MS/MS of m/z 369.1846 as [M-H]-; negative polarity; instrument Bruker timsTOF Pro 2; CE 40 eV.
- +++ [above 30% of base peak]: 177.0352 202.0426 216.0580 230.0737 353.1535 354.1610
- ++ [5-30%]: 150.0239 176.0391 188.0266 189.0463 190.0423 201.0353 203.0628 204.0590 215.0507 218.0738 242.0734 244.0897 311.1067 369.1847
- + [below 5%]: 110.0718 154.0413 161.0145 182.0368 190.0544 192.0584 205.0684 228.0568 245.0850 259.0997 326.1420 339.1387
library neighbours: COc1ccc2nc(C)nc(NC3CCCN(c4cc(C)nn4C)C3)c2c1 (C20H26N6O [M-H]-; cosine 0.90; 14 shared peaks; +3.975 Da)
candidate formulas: C21H26F4O (-0.3 ppm), C19H23FN6O (+0.4 ppm), C14H26N8O2S (+5.2 ppm), C11H24F2N8O4 (+8.2 ppm); 60 CHNOPSFCl formulas within 10 ppm
formula: C19H23FN6O
smiles: COc1cc2c(NC3CCCN(c4cc(C)nn4C)C3)ncnc2cc1F
